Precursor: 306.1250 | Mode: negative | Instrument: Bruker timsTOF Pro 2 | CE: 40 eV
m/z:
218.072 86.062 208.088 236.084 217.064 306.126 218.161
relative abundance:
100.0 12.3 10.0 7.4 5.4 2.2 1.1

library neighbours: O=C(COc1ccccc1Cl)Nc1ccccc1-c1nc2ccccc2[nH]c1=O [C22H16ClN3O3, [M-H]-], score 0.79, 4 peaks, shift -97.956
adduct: [M-H]-
neutral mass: 307.1321
formula: C18H17N3O2
smiles: CC(C)C(=O)Nc1ccccc1-c1nc2ccccc2[nH]c1=O
name: 2-methyl-N-[2-(3-oxo-3,4-dihydroquinoxalin-2-yl)phenyl]propanamide
